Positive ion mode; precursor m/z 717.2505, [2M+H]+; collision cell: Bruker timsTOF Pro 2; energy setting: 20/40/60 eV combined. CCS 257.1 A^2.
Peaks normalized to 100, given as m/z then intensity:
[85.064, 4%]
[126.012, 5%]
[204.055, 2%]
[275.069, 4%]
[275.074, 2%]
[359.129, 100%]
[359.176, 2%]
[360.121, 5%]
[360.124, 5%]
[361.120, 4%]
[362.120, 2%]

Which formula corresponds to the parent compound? C16H18N6O2S
Inferred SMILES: c1nc(-c2noc(C3CCc4nnn(C5CCOCC5)c4C3)n2)cs1
